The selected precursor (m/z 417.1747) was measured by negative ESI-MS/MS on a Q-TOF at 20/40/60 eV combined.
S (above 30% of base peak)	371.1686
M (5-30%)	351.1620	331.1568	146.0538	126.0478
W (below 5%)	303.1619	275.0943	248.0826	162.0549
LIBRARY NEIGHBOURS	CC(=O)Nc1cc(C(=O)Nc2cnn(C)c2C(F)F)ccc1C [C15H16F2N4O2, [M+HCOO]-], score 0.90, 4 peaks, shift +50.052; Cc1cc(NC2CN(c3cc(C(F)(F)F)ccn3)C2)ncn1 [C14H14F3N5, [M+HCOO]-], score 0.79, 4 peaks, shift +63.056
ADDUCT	[M+HCOO]-
NEUTRAL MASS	372.1762
FORMULA	C20H22F2N4O
FRAGMENTS	371.1686 C20H21F2N4O-; 351.1620 C20H20FN4O-; 331.1568 C20H19N4O-; 146.0538 C5H6F2N3-; 126.0478 C5H5FN3-
SMILES	Cn1ncc(NC(=O)NCC(C)(C)c2ccc3ccccc3c2)c1C(F)F
NAME	3-[5-(difluoromethyl)-1-methyl-1H-pyrazol-4-yl]-1-[2-methyl-2-(naphthalen-2-yl)propyl]urea
